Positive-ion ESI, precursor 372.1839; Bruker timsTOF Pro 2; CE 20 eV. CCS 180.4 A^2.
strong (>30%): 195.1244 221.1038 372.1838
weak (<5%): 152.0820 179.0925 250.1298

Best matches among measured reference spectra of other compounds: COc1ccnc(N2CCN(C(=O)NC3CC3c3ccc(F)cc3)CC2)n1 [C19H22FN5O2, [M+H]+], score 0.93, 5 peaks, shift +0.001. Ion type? [M+H]+. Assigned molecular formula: C19H22FN5O2. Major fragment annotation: 221.1038 C10H13N4O2+; 195.1244 C9H15N4O+; 152.0820 C7H10N3O+. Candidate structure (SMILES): COc1ccnc(N2CCN(C(=O)NC3CC3c3cccc(F)c3)CC2)n1.
